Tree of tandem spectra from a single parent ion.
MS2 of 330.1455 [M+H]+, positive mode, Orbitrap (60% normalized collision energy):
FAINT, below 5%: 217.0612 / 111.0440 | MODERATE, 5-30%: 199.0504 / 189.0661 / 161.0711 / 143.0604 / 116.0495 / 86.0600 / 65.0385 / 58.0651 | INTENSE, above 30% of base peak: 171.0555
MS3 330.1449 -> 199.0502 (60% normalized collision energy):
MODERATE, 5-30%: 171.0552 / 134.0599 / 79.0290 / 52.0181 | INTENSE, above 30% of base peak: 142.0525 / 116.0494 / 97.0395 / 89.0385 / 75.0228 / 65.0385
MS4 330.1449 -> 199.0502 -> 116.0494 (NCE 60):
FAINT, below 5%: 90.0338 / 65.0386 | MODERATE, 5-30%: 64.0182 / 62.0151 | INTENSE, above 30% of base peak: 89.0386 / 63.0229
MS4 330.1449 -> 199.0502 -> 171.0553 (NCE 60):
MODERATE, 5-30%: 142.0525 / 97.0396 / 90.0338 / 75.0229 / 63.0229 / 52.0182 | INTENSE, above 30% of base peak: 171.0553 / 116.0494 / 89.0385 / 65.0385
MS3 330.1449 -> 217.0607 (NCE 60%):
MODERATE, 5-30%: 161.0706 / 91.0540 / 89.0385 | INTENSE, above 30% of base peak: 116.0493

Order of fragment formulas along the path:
C17H20N3O4+ -(C6H13NO2)-> C11H7N2O2+ -(C3HNO2)-> C8H6N+
C17H20N3O4+ -(C6H13NO2)-> C11H7N2O2+ -(CO)-> C10H7N2O+
1. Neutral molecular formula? C17H19N3O4
2. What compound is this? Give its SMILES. O=C(c1cccc(Oc2cnccn2)c1)N1CCOCC1CCO
